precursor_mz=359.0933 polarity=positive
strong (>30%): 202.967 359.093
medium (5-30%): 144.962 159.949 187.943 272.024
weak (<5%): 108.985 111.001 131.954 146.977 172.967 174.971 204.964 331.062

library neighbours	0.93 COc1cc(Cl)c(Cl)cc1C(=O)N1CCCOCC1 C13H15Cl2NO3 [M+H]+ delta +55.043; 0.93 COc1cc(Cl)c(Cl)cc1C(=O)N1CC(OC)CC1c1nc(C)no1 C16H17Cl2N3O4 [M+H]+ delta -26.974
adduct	[M+H]+
formula	C16H20Cl2N2O3
fragments	202.967 C8H5Cl2O2+, 187.943 C7H2Cl2O2+, 159.949 C6H2Cl2O+
smiles	COc1cc(Cl)c(Cl)cc1C(=O)N1CCC(N2CCOCC2)C1
name	4-[1-(4,5-dichloro-2-methoxybenzoyl)pyrrolidin-3-yl]morpholine
instrument	Bruker timsTOF Pro 2
collision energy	20/40/60 eV combined
ccs	179.2
